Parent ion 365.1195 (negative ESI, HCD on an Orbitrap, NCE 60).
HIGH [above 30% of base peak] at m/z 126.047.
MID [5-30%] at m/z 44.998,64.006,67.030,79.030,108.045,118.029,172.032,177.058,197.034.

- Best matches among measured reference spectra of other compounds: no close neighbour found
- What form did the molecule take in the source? [M+Cl]-
- Uncharged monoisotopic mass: 330.1503
- Formula: C14H20F2N4O3
- Product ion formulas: 177.058 C8H6FN4-; 172.032 C6H4F2N3O-; 126.047 C5H5FN3-; 108.045 C6H6NO-; 79.030 C4H3N2-; 67.030 C3H3N2-; 64.006 C3N2-
